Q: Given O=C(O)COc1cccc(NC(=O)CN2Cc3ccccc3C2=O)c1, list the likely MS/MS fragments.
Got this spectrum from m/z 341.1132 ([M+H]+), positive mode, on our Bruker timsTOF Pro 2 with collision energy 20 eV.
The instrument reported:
146.060   100.0; 174.057   37.3; 174.066   7.4
CCS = 181.2
